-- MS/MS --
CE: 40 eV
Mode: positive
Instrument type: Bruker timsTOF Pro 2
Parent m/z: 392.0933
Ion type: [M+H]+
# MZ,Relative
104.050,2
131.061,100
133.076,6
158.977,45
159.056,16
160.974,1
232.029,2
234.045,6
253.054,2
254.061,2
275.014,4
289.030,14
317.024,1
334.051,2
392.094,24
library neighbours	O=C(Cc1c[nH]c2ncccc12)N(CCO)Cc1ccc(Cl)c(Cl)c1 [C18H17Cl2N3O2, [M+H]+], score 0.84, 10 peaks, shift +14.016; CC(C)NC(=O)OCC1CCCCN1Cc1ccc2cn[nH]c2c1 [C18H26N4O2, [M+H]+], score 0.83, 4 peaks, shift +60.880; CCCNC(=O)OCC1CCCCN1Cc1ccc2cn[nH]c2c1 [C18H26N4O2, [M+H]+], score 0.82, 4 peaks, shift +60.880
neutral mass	391.0854
formula	C19H19Cl2N3O2
smiles	n1cccc2c(CC(=O)N(CCCO)Cc3ccc(Cl)c(Cl)c3)c[nH]c12
